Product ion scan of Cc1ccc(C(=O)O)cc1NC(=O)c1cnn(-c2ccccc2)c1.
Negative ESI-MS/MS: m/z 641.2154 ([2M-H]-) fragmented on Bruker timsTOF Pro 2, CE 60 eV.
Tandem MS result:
92.051 93
116.048 24
116.051 120
130.065 31
143.061 999
176.036 36
276.115 27
320.103 121
Ion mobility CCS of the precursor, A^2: 245.3
